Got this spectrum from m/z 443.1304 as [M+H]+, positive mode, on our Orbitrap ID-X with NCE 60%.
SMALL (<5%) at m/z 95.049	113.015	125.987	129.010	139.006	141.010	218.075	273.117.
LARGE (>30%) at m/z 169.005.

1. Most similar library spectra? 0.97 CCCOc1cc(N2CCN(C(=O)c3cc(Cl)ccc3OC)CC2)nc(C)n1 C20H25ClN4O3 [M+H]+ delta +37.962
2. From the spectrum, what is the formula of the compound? C22H23ClN4O2S
3. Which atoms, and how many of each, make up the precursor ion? C22H24ClN4O2S+
4. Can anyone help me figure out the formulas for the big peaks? 169.005 C8H6ClO2+
5. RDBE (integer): 13
6. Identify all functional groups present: amide, methoxy, benzene ring, pyridine, piperazine, thiazole, aryl chloride
7. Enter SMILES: COc1cc(Cl)ccc1C(=O)N1CCN(c2ccc(-c3nc(C)c(C)s3)cn2)CC1
